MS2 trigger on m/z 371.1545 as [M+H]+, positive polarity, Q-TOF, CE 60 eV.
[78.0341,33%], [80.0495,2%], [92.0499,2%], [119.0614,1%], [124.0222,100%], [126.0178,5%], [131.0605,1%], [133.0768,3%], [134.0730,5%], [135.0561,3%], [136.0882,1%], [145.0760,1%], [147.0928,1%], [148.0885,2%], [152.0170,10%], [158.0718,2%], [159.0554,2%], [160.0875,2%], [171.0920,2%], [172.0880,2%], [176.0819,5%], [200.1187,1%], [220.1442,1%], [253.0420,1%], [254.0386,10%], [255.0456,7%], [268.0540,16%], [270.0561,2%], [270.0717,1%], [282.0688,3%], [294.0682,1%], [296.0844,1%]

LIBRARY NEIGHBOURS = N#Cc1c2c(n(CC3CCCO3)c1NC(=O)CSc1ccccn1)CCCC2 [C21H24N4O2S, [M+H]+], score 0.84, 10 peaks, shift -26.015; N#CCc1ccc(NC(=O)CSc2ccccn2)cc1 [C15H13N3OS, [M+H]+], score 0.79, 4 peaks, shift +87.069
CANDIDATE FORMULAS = C19H22N4O2S (+2.4 ppm), C18H24ClF5 (-3.9 ppm), C23H24ClFO (-7.4 ppm), C16H18N8O3 (-8.0 ppm); 90 CHNOPSFCl formulas within 10 ppm
FORMULA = C19H22N4O2S
PRECURSOR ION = C19H23N4O2S+
SMILES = C1CCC(Cn2c(C)c(C)c(C#N)c2NC(=O)CSc2ccccn2)O1
NAME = N-{3-cyano-4,5-dimethyl-1-[(oxolan-2-yl)methyl]-1H-pyrrol-2-yl}-2-(pyridin-2-ylsulfanyl)acetamide
